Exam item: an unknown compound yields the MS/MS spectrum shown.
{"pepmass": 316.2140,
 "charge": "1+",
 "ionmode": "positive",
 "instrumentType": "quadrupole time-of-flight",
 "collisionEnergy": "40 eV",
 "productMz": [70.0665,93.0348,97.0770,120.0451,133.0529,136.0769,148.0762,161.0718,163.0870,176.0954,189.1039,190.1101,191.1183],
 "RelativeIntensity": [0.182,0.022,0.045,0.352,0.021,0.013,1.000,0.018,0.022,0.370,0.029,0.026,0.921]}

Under [M+H]+, neutral M equals 316.2140 - 1.0073 = 315.2067 Da.
10 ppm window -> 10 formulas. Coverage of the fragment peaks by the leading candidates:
C14H26FN5O2 -1.0 ppm, 36%
C9H27ClFN9 +1.7 ppm, 77%
C17H25N5O +2.6 ppm, 100%
C15H30N3O2P -2.7 ppm, 24%
The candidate C17H25N5O wins on explained fragment intensity; error +2.6 ppm, RDBE 8.
Proposed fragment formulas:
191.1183 C11H15N2O+, loss of C6H11N3
148.0762 C9H10NO+, loss of C8H16N4
120.0451 C7H6NO+, loss of C10H20N4
97.0770 C5H9N2+, loss of C12H17N3O
70.0665 C4H8N+, loss of C13H18N4O
Result: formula C17H25N5O, SMILES CC(C)c1nnc(CN2CCN(c3ccc(O)cc3)CC2)n1C
